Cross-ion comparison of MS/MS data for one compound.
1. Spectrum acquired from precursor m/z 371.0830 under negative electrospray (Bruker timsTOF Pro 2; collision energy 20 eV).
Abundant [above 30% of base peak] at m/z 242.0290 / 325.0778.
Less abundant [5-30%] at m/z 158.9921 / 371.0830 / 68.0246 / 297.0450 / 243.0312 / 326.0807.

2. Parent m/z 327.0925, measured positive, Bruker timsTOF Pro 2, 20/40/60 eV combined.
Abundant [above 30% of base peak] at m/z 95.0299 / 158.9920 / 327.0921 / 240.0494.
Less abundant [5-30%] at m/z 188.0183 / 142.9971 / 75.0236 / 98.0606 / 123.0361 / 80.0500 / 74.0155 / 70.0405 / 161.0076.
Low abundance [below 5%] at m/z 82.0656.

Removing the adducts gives 326.0848 from 371.0830 as [M+HCOO]-, 326.0852 from 327.0925 as [M+H]+.
Q: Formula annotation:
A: C13H15FN4O3S
Q: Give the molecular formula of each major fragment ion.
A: from the [M+H]+ precursor, 240.0494 C11H11FNO2S+; 188.0183 C7H7FNO2S+; 158.9920 C6H4FO2S+; 142.9971 C6H4FOS+; 95.0299 C6H4F+
Q: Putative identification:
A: 1-(4-fluorobenzenesulfonyl)-3-[(1H-1,2,3-triazol-1-yl)methyl]pyrrolidin-3-ol
Q: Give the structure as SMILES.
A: O=S(=O)(c1ccc(F)cc1)N1CCC(O)(Cn2ccnn2)C1
